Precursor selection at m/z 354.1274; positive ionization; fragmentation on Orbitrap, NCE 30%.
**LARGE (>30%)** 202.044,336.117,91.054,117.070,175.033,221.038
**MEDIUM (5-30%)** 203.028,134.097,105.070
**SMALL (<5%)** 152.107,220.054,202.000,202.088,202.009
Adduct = [M+H]+
Precursor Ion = C19H20N3O2S+
Fragments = 336.117 C19H18N3OS+; 203.028 C10H7N2OS+; 202.044 C10H8N3S+; 175.033 C9H7N2S+; 134.097 C9H12N+; 117.070 C9H9+; 105.070 C8H9+; 91.054 C7H7+
Neutral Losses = H2O (water) to 336.117
Diagnostic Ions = 91.054 = benzyl/tropylium
Formula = C19H19N3O2S
Smiles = O=C(Cc1csc(-c2ccccn2)n1)NC(CO)Cc1ccccc1
